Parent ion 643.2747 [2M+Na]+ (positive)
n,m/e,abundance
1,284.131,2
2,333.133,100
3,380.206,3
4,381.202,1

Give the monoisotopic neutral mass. 310.1430. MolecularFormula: C17H18N4O2. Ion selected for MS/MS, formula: C34H36N8NaO4+. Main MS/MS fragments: 333.133 C17H18N4NaO2+. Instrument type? Bruker timsTOF Pro 2. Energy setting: stepped 20/40/60 eV. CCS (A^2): 246.0.
